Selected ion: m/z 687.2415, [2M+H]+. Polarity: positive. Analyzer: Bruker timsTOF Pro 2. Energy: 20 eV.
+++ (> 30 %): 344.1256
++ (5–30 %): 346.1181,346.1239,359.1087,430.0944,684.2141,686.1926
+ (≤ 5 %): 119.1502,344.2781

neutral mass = 343.1177
formula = C12H20F3N3O3S
